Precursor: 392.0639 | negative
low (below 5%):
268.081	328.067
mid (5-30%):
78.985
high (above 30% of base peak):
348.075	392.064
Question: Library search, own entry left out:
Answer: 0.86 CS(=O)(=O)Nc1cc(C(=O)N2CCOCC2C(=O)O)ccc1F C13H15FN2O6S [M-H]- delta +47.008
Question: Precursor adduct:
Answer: [M-H]-
Question: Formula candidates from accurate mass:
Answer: C15H20FNO6S2 (-1.1 ppm), C13H20ClN5O3S2 (+4.0 ppm), C12H16ClN5O8 (+6.2 ppm); 177 CHNOPSFCl formulas within 10 ppm
Question: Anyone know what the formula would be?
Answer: C15H20FNO6S2
Question: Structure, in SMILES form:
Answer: N(C1CCC(CS(C)(=O)=O)CC1)S(=O)(=O)c1ccc(C(=O)O)cc1F
Question: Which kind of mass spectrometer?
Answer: Bruker timsTOF Pro 2
Question: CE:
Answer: 20 eV
Question: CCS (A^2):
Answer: 191.7
